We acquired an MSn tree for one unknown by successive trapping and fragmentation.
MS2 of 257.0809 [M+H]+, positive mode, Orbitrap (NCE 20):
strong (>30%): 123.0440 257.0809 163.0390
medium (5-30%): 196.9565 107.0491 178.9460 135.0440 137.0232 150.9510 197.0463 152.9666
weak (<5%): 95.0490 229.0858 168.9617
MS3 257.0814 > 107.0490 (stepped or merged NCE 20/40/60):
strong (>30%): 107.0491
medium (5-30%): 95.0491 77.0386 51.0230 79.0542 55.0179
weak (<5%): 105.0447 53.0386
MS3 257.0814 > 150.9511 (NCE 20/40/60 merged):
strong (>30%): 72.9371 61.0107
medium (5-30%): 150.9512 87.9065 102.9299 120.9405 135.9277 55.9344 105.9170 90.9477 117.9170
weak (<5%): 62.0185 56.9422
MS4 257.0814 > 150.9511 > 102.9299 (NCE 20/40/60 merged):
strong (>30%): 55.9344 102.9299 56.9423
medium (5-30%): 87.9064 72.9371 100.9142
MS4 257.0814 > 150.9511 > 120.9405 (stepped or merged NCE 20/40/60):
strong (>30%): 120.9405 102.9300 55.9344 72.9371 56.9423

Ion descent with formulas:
C15H13O4+ -(C8H6O3)-> C7H7O+
Question: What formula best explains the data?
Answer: C15H12O4
Question: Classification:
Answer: Isoflavans
Question: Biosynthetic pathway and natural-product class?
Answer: Shikimates and Phenylpropanoids > Isoflavonoids > Isoflavanones
Question: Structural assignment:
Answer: C1(c2ccc(O)cc2)COc2cc(O)ccc2C1=O
Question: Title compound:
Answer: s-dihydrodaidzein
